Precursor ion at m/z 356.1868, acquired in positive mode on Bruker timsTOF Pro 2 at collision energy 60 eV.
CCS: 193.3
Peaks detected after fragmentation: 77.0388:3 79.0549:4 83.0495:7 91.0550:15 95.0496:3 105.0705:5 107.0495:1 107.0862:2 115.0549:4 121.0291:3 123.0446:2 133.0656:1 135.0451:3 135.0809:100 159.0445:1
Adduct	[M+H]+
Neutral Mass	355.1784
Formula	C21H25NO4
Diagnostic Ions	91.0550 = benzyl/tropylium, 77.0388 = phenyl
Smiles	Cc1cc(CNC(=O)c2ccccc2OCC2CCCO2)cc(C)c1O
Name	N-[(4-hydroxy-3,5-dimethylphenyl)methyl]-2-[(oxolan-2-yl)methoxy]benzamide
